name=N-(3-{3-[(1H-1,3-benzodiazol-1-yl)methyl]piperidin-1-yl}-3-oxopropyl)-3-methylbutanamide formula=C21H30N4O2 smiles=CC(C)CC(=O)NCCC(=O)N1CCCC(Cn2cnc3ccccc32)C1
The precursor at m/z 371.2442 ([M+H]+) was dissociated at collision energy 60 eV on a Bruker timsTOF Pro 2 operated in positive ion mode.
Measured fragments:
tall, 30-100% at m/z 98.097 [C6H12N+], 133.076 [C8H9N2+].
medium, 5-30% at m/z 85.065 [C5H9O+], 119.061 [C7H7N2+], 131.061 [C8H7N2+], 140.107 [C8H14NO+], 152.107 [C9H14NO+].
short, 0-5% at m/z 72.045 [C3H6NO+], 81.070 [C6H9+], 92.049 [C6H6N+], 96.081 [C6H10N+], 102.092 [C5H12NO+].
Collision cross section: 189.2
